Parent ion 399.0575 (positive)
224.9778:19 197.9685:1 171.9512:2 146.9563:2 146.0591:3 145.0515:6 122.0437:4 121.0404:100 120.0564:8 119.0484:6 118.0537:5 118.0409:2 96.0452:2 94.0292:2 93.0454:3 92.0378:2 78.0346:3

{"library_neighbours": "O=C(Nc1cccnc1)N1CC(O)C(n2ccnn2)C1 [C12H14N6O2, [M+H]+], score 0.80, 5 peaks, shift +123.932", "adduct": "[M+H]+", "neutral_mass": "398.0491", "formula": "C17H15BrN6O", "fragments": "224.9778 C7H6BrN4+, 145.0515 C7H5N4+, 121.0404 C6H5N2O+, 118.0537 C7H6N2+, 93.0454 C5H5N2+", "rdbe": "13", "groups": "amide, pyridine, pyrazole, aryl bromide", "smiles": "c1ccc(N(CC2CC2)C(=O)c2ccc(-n3cc(Br)cn3)nn2)cn1", "name": "6-(4-bromo-1H-pyrazol-1-yl)-N-(cyclopropylmethyl)-N-(pyridin-3-yl)pyridazine-3-carboxamide", "instrument": "Bruker timsTOF Pro 2", "collision_energy": "60 eV", "ccs": "193.4"}
